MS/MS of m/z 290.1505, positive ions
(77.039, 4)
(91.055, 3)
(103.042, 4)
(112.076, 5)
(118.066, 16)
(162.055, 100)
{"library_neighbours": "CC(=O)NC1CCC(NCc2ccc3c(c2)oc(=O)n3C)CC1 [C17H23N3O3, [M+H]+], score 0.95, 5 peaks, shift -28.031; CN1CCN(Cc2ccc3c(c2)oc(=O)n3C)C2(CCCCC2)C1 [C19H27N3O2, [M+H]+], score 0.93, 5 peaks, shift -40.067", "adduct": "[M+H]+", "neutral_mass": "289.1426", "candidate_formulas": "C15H19N3O3 (+2.0 ppm), C9H20N7O2P (+5.6 ppm), C10H19F4N3O2 (+6.5 ppm), C13H16FN7 (-6.6 ppm); 19 CHNOPSFCl formulas within 10 ppm", "formula": "C15H19N3O3", "precursor_ion": "C15H20N3O3+", "diagnostic_ions": "91.055 = benzyl/tropylium, 77.039 = phenyl", "groups": "lactam; secondary amine; benzene ring", "smiles": "CN1CC(NCc2ccc3c(c2)oc(=O)n3C)CCC1=O", "instrument": "Bruker timsTOF Pro 2", "collision_energy": "40 eV", "ccs": "170.8"}
